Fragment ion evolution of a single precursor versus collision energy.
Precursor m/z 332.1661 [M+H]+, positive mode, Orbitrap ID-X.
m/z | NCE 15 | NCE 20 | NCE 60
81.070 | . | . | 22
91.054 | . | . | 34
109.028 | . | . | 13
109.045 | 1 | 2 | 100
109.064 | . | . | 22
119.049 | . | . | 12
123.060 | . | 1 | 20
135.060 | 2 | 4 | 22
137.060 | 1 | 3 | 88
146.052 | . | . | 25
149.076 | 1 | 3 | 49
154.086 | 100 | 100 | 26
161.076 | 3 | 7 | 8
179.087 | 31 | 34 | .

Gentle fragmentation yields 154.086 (C8H12NO2+) as the main ion, while stronger fragmentation makes 109.045 (C7H6F+) the main ion.
{"fragments": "179.087 C11H12FO+, 154.086 C8H12NO2+, 149.076 C10H10F+, 146.052 C10H7F+, 137.060 C8H9O2+, 135.060 C9H8F+, 123.060 C8H8F+, 119.049 C8H7O+", "formula": "C19H22FNO3", "smiles": "CC(C)c1ccoc1C(=O)NC1(c2cccc(F)c2)CCOCC1"}
